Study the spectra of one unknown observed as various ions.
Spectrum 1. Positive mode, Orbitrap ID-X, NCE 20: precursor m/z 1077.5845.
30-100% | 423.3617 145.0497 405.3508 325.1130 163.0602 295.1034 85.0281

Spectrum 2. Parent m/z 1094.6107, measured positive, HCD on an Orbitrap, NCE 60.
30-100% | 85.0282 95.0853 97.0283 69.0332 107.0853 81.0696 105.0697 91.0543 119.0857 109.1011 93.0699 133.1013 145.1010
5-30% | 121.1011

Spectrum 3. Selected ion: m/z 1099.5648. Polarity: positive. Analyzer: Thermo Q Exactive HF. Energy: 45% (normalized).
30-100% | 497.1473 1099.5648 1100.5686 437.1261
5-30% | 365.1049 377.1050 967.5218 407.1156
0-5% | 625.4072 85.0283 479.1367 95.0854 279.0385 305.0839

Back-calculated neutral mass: 1076.5772 from 1077.5845 as [M+H]+; 1076.5769 from 1094.6107 as [M+NH4]+; 1076.5756 from 1099.5648 as [M+Na]+.
Question: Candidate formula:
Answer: C53H88O22
Question: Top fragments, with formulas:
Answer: from the [M+NH4]+ precursor, 97.0283 C5H5O2+; 85.0282 C4H5O2+; 81.0696 C6H9+; 69.0332 C4H5O+
Question: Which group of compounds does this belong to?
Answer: Terpene glycosides
Question: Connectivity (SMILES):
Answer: CC1(C)CCC2(COC3OC(CO)C(O)C(O)C3O)C(O)CC3(C)C(=CCC4C5(C)CCC(OC6OC(COC7OC(COC8OCC(O)C(O)C8O)C(O)C(O)C7O)C(O)C(O)C6O)C(C)(C)C5CCC43C)C2C1
